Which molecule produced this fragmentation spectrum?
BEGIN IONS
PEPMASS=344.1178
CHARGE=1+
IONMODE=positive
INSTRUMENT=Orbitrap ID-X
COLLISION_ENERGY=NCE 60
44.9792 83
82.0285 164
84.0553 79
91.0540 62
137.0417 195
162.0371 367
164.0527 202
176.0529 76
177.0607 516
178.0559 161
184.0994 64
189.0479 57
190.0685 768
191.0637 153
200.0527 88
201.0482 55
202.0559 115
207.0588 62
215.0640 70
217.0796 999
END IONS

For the [M+H]+ case the neutral comes to 344.1178 - 1.0073 = 343.1105 Da.
32 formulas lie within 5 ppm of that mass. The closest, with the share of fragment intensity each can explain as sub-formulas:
C8H19ClFN9OS -0.2 ppm, 100%
C16H17N5O2S +0.7 ppm, 100%
C13H18FN5O3S -2.7 ppm, 100%
C14H22N3O3PS -4.2 ppm, 100%
C15H22ClN3O2S -4.7 ppm, 95%
Tie-break: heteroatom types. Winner C16H17N5O2S (+0.7 ppm, RDBE 11); runner-up C13H18FN5O3S needs more element kinds.
Subformula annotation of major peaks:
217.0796 C12H13N2S+, loss of C4H5N3O2
190.0685 C11H12NS+, loss of C5H6N4O2
164.0527 C9H10NS+, loss of C7H8N4O2
162.0371 C9H8NS+, loss of C7H10N4O2
82.0285 C4H4NO+, loss of C12H14N4OS
Spectrum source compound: Cc1ccc(C)c2sc(N3CC(OC(=O)c4cn(C)nn4)C3)nc12, C16H17N5O2S.
